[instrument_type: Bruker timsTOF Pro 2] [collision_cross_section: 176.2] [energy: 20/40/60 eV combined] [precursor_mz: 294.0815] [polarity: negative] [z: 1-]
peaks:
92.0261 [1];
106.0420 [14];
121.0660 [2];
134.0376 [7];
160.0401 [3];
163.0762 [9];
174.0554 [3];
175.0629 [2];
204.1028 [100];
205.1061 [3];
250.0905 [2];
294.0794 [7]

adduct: [M-H]-
formula: C14H17NO4S
smiles: CCOc1ccc(C(=O)NC2(C(=O)O)CCSC2)cc1
